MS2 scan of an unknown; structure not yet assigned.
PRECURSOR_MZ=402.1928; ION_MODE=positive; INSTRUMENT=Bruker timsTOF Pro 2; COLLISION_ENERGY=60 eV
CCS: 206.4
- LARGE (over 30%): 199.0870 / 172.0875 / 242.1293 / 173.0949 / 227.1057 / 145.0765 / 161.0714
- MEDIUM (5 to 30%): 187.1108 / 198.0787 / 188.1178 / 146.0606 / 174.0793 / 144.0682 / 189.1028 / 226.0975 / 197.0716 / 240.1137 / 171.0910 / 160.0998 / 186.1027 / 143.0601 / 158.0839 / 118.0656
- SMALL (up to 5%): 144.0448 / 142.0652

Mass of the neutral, [M+H]+ basis: 402.1928 - 1.0073 = 401.1855 Da
Mass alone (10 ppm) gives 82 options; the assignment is C23H23N5O2, error +0.9 ppm, RDBE 15.
Fragment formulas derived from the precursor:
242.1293 C14H16N3O+, loss of C9H8N2O
226.0975 C13H12N3O+, loss of C10H12N2O
199.0870 C12H11N2O+, loss of C11H13N3O
189.1028 C11H13N2O+, loss of C12H11N3O
188.1178 C11H14N3+, loss of C12H10N2O2
172.0875 C10H10N3+, loss of C13H14N2O2
161.0714 C9H9N2O+, loss of C14H15N3O
145.0765 C9H9N2+, loss of C14H15N3O2
144.0682 C9H8N2+, loss of C14H16N3O2
Which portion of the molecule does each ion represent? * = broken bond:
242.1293 *CCC(=O)Nc1ccc2nc(N(C)C)ccc2c1
226.0975 *CC(=O)Nc1ccc2nc(N(C)C)ccc2c1
199.0870 *CCC(=O)Nc1ccc2nc(*)ccc2c1
189.1028 *CCn1cnc2c(C)cccc2c1=O
The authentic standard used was N-[2-(dimethylamino)quinolin-6-yl]-3-(8-methyl-4-oxo-3,4-dihydroquinazolin-3-yl)propanamide, C23H23N5O2, SMILES Cc1cccc2c(=O)n(CCC(=O)Nc3ccc4nc(N(C)C)ccc4c3)cnc12.
